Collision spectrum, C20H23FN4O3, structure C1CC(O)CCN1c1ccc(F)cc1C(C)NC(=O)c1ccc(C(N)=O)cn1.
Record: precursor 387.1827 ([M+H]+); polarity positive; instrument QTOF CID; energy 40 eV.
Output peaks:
Product m/z	INTENSITY
121.042	90
149.036	141
150.072	73
178.103	513
192.078	162
204.119	1000
222.130	516
CCS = 197.1
